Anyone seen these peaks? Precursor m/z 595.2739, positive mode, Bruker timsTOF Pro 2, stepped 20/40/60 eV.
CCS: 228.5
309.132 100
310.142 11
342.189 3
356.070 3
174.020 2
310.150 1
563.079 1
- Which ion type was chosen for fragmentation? [2M+Na]+
- Molecular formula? C15H18N4O2
- MS2 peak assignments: 309.132 C15H18N4NaO2+
